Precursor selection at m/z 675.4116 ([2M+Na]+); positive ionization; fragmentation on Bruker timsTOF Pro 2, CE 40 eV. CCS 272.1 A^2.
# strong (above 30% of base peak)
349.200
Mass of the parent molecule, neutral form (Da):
326.2107
Composition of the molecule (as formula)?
C19H26N4O
